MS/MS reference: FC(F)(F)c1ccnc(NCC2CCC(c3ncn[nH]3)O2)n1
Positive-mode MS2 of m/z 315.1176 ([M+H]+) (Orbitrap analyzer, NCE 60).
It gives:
Major, > 30 % | 98.0348 108.0555 134.0712 176.0430 202.0586
Moderate, 5–30 % | 43.0291 65.0385 70.0399 80.0494 92.0494 96.0555 100.0504 107.0603 110.0599 122.0712 124.0868 165.0270 174.0473 182.0524 228.0743
